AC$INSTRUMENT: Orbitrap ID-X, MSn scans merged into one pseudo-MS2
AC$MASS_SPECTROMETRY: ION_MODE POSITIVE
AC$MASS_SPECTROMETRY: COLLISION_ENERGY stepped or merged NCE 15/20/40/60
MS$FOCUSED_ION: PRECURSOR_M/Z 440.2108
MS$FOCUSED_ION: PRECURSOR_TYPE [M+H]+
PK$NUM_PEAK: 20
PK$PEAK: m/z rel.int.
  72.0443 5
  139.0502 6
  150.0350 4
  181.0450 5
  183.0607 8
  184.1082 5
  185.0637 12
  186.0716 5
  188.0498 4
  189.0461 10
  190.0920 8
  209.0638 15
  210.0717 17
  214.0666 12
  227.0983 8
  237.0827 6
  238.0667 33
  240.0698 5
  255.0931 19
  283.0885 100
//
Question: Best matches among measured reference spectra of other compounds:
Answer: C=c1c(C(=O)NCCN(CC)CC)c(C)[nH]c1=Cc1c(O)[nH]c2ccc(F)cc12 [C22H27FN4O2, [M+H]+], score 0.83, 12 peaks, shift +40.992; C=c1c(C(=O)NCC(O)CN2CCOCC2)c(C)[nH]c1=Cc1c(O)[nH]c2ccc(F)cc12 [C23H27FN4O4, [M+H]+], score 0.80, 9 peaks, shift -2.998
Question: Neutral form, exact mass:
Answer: 439.2020
Question: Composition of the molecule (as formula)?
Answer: C23H26FN5O3
Question: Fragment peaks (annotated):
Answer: 283.0885 C16H12FN2O2+; 255.0931 C15H12FN2O+; 238.0667 C15H9FNO+; 237.0827 C15H10FN2+; 227.0983 C14H12FN2+; 210.0717 C14H9FN+; 209.0638 C14H8FN+; 139.0502 C6H7N2O2+
Question: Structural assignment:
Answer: Cc1[nH]c(C=C2C(=O)Nc3ccc(F)cc32)c(C)c1C(=O)NC1CCN(C(=O)N(C)C)C1
Question: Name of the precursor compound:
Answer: Vorolanib
